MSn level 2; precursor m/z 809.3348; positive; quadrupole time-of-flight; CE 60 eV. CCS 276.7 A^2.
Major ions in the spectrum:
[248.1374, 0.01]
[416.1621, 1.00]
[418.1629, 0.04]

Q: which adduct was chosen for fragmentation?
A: [2M+Na]+
Q: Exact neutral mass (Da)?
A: 393.1722
Q: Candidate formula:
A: C19H27N3O4S
Q: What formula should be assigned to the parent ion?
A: C38H54N6NaO8S2+
Q: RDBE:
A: 8
Q: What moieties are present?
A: ester, amide, methoxy, urea, piperidine, pyrrolidine, thiophene
Q: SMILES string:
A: COC(=O)CC(NC(=O)C1CCCN(C(=O)N2CCCC2)C1)c1cccs1
Q: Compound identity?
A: methyl 3-{[1-(pyrrolidine-1-carbonyl)piperidin-3-yl]formamido}-3-(thiophen-2-yl)propanoate
